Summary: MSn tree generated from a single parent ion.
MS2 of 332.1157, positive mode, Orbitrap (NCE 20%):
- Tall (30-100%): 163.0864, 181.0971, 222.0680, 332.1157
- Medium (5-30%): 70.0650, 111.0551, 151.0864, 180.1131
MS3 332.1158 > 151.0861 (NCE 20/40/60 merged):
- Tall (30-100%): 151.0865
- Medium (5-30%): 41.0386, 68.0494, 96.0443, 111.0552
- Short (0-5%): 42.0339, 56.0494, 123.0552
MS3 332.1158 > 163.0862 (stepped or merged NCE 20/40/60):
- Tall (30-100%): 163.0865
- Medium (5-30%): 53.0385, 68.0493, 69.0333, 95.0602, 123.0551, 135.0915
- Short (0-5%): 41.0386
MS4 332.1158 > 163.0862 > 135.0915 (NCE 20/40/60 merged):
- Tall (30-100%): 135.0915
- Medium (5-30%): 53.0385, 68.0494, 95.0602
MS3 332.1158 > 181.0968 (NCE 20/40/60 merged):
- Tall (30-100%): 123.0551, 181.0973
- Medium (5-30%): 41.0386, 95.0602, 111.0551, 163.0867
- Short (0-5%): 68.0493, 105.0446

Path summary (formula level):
C17H19ClN3O2+ -(C9H8ClNO)-> C8H11N2O+
C17H19ClN3O2+ -(C8H8ClNO)-> C9H11N2O+ -(CO)-> C8H11N2+
1. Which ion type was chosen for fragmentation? [M+H]+
2. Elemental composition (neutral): C17H18ClN3O2
3. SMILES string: Cc1ccc(=O)n(CC2CN(C(=O)Cc3ccc(Cl)cc3)C2)n1
